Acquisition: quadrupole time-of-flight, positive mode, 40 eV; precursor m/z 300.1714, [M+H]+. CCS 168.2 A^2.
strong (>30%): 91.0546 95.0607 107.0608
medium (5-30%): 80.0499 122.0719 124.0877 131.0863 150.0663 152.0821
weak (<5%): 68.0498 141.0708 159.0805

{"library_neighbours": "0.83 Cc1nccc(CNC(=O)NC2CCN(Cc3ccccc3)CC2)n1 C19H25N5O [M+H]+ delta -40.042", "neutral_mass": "299.1634", "candidate_formulas": "C17H21N3O2 (+2.5 ppm), C15H26NO3P (-3.0 ppm), C9H26ClN7S (-5.9 ppm), C13H27ClFNO3 (-7.4 ppm), C12H19F2N7 (-9.6 ppm); 22 CHNOPSFCl formulas within 10 ppm", "formula": "C17H21N3O2", "fragments": "124.0877 C6H10N3+, 107.0608 C6H7N2+, 95.0607 C5H7N2+, 91.0546 C7H7+, 80.0499 C5H6N+", "groups": "amide; alcohol; benzene ring; pyrazole", "name": "2-hydroxy-2-methyl-4-phenyl-1-{1H,4H,5H,6H,7H-pyrazolo[4,3-c]pyridin-5-yl}butan-1-one", "smiles": "CC(O)(CCc1ccccc1)C(=O)N1CCc2[nH]ncc2C1"}
